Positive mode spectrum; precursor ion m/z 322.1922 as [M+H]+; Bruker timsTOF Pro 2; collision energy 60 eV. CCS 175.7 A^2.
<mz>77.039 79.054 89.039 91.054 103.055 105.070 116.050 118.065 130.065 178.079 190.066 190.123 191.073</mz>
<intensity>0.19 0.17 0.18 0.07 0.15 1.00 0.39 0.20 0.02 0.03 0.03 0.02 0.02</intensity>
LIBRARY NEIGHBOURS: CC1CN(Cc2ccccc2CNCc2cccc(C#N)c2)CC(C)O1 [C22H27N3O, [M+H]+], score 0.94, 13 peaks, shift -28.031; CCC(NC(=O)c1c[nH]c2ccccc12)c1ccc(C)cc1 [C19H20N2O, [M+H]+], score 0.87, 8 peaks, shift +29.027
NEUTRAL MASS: 321.1841
FORMULA: C20H23N3O
FRAGMENTS: 118.065 C8H8N+, 116.050 C8H6N+, 105.070 C8H9+, 103.055 C8H7+, 91.054 C7H7+, 89.039 C7H5+, 79.054 C6H7+, 77.039 C6H5+
SMILES: C(NCc1ccccc1CN1CCOCC1)c1cccc(C#N)c1
